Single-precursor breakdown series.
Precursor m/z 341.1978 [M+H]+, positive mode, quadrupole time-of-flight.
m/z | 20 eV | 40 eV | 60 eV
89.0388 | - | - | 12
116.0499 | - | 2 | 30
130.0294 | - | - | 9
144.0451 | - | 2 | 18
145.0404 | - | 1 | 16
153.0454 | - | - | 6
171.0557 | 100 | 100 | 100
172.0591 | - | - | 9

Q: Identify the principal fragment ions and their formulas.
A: 171.0557 C10H7N2O+; 144.0451 C9H6NO+; 116.0499 C8H6N+; 89.0388 C7H5+
Q: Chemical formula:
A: C19H24N4O2
Q: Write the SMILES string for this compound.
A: CC(C)(C)C(=O)N1CCN(C(=O)c2ccccc2-n2cccn2)CC1
